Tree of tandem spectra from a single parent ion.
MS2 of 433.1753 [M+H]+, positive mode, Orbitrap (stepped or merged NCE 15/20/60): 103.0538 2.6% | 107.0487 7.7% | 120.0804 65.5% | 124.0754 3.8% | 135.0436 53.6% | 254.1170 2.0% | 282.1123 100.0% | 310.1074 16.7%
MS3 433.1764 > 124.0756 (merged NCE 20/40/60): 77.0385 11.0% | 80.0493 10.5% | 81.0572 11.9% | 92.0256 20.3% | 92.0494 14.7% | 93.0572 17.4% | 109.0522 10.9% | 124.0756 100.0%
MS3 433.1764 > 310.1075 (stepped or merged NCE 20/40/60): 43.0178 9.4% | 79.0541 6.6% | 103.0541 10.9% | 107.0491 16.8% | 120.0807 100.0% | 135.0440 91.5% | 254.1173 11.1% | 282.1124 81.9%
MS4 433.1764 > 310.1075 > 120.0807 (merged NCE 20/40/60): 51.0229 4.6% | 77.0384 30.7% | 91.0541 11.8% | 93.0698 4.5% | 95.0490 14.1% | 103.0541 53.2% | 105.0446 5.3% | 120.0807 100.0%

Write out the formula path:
C25H25N2O5+ -(C18H15NO4)-> C7H10NO+
C25H25N2O5+ -(C7H9NO)-> C18H16NO4+ -(C10H6O4)-> C8H10N+
formula: C25H24N2O5
smiles: COc1cccc(NC(=O)C(Cc2ccccc2)NC(=O)C2COc3ccccc3O2)c1
name: EiM08-08788
